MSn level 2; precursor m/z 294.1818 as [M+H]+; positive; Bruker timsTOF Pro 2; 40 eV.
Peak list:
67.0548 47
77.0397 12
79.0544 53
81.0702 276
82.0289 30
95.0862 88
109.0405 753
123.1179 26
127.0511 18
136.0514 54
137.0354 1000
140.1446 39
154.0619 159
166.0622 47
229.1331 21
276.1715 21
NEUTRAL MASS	293.1739
FORMULA	C15H23N3O3
NAME	N-{[1-(2-hydroxyethyl)cyclohexyl]methyl}-5-methoxypyrimidine-2-carboxamide
SMILES	C(=O)(NCC1(CCO)CCCCC1)c1ncc(OC)cn1
